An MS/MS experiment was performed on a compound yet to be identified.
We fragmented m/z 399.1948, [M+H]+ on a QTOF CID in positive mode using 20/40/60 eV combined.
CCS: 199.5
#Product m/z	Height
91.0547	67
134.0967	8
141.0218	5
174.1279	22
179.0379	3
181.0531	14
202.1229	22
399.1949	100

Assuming [M+H]+, subtracting the adduct gives 399.1948 - 1.0073 = 398.1875 Da for the neutral.
Elemental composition C22H27ClN4O (+0.5 ppm, RDBE 11), picked from 92 formulas within 10 ppm.
Assign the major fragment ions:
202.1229 C13H16NO+, loss of C9H12ClN3
181.0531 C9H10ClN2+, loss of C13H18N2O
179.0379 C9H8ClN2+, loss of C13H20N2O
174.1279 C12H16N+, loss of C10H12ClN3O
141.0218 C6H6ClN2+, loss of C16H22N2O
134.0967 C9H12N+, loss of C13H16ClN3O
91.0547 C7H7+, loss of C15H21ClN4O; benzyl/tropylium
Which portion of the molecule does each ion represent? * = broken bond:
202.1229 *C(=O)C1CCCN(Cc2ccccc2)C1
181.0531 *C1CCN(c2ncccc2Cl)C1
179.0379 *C1CCN(c2ncccc2Cl)C1
174.1279 *C1CCCN(Cc2ccccc2)C1
Best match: 1-benzyl-N-[1-(3-chloropyridin-2-yl)pyrrolidin-3-yl]piperidine-3-carboxamide (C22H27ClN4O), SMILES O=C(NC1CCN(c2ncccc2Cl)C1)C1CCCN(Cc2ccccc2)C1
